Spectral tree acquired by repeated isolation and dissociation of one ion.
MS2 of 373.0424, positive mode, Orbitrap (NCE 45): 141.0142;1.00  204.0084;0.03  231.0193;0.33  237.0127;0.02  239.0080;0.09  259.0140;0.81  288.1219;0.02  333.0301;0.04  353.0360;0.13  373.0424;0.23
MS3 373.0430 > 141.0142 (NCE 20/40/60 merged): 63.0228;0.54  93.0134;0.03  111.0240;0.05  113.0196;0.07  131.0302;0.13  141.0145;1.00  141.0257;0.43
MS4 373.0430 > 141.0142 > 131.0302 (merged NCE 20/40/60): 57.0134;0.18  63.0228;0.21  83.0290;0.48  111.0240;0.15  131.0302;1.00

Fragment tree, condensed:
C16H10F5N2OS+ -(C9H7F3N2S)-> C7H3F2O+
ADDUCT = [M+H]+
FORMULA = C16H9F5N2OS
SMILES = Cc1cc(C(F)(F)F)nc2sc(C(=O)c3ccc(F)cc3F)c(N)c12
